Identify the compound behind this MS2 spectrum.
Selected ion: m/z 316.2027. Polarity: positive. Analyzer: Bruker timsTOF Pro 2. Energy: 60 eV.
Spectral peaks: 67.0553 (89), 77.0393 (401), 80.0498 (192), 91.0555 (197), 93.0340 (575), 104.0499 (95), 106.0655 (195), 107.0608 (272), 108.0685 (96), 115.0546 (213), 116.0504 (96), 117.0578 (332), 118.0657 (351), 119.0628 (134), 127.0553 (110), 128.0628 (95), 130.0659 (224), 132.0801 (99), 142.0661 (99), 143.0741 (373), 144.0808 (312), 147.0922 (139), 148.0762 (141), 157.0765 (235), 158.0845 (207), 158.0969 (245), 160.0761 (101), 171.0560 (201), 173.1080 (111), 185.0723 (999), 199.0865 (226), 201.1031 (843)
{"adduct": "[M+H]+", "formula": "C18H25N3O2", "groups": "secondary amine; benzene ring; pyrazole", "name": "1,5-dimethyl-4-({[2-(oxolan-2-yl)ethyl]amino}methyl)-2-phenyl-2,3-dihydro-1H-pyrazol-3-one", "smiles": "Cc1c(CNCCC2CCCO2)c(=O)n(-c2ccccc2)n1C"}
